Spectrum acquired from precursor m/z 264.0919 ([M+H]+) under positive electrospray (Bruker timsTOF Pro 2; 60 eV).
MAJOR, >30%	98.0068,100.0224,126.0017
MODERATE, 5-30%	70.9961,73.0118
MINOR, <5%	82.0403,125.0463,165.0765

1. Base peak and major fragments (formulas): 165.0765 C7H9N4O+, 126.0017 C5H4NOS+, 125.0463 C4H5N4O+, 100.0224 C4H6NS+, 98.0068 C4H4NS+
2. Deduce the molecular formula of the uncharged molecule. C11H13N5OS
3. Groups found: amide; thiazole
4. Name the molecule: N-(4-cyclopropyl-5-methyl-4H-1,2,4-triazol-3-yl)-4-methyl-1,3-thiazole-5-carboxamide
5. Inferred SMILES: Cc1ncsc1C(=O)Nc1nnc(C)n1C1CC1
